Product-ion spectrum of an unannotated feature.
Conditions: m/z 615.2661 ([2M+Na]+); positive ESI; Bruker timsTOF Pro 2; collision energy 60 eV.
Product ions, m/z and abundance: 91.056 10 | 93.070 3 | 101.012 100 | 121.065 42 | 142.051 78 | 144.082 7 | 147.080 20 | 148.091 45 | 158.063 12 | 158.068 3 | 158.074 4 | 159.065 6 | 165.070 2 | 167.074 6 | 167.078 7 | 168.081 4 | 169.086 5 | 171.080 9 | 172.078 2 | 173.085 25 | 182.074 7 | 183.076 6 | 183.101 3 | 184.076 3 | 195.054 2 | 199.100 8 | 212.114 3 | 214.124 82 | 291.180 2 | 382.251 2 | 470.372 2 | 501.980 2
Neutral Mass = 296.1386
Fragments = 169.086 C10H12NNa+; 147.080 C10H11O+; 144.082 C10H10N+; 121.065 C8H9O+; 91.056 C7H7+
Diagnostic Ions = 91.056 = benzyl/tropylium
Formula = C15H16N6O
Rdbe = 11
Groups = methoxy; aniline nitrogen; benzene ring
Smiles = COc1ccccc1CN(c1ccc2nnnn2n1)C1CC1
